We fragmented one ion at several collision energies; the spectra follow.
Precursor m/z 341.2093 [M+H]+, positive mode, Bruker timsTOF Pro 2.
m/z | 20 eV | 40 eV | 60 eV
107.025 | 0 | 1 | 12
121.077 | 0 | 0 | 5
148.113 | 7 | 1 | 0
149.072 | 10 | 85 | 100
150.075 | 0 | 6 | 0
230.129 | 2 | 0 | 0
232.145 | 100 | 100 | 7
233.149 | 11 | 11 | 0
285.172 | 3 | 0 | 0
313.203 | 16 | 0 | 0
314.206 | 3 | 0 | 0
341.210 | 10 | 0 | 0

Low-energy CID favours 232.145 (C13H18N3O+), whereas high-energy CID favours 149.072 (C8H9N2O+).
- Write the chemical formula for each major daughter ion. 232.145 C13H18N3O+, 149.072 C8H9N2O+, 107.025 C5H3N2O+
- What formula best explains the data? C18H24N6O
- Inferred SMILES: O=C(c1cn2c(n1)CCCC2)N1CCCC1Cn1cc(C2CC2)nn1
